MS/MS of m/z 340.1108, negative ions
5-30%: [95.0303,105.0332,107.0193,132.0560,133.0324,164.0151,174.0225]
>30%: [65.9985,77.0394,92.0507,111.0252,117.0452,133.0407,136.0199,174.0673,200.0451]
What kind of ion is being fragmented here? [M-H]-
Candidate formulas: C20H20ClNO2 (-0.5 ppm), C18H16FN3O3 (+1.5 ppm), C13H25ClNO5P (+6.4 ppm); 65 CHNOPSFCl formulas within 10 ppm
Suggest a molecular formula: C18H16FN3O3
Annotated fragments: 200.0451 C10H6N3O2-; 174.0673 C9H8N3O-; 111.0252 C6H4FO-; 92.0507 C6H6N-; 77.0394 C6H5-
Structure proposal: c1ccccc1NC(=O)Cc1noc(-c2cccc(F)c2OCC)n1
Which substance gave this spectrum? 2-[5-(2-ethoxy-3-fluorophenyl)-1,2,4-oxadiazol-3-yl]-N-phenylacetamide
Instrument: Bruker timsTOF Pro 2
Which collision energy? 60 eV
CCS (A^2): 180.8
